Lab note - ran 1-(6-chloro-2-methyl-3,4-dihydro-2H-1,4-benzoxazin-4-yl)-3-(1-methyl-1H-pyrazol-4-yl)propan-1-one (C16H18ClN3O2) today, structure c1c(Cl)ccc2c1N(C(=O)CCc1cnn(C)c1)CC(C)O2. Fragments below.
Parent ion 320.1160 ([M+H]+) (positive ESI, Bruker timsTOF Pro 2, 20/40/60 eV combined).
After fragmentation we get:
> 30 %: 95.061 [C5H7N2+], 320.117 [C16H19ClN3O2+] | 5–30 %: 120.045 [C7H6NO+], 137.072 [C7H9N2O+], 149.084, 184.053 [C9H11ClNO+] | ≤ 5 %: 109.076 [C6H9N2+]
Collision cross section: 181.2
